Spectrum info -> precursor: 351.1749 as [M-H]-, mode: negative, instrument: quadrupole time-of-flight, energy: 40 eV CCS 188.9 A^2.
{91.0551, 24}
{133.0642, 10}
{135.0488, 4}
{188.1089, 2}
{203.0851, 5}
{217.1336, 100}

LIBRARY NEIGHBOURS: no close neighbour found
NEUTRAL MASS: 352.1821
CANDIDATE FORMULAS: C18H28N2O3S (+0.3 ppm), C10H24N8O6 (+0.8 ppm), C16H33O4PS (-4.4 ppm), C10H24F4N6O3 (-6.9 ppm), C17H31Cl2FN2 (-7.5 ppm); 46 CHNOPSFCl formulas within 10 ppm
FORMULA: C18H28N2O3S
SMILES: Cc1ccccc1C(=O)NC1CCN(S(=O)(=O)CC(C)(C)C)CC1
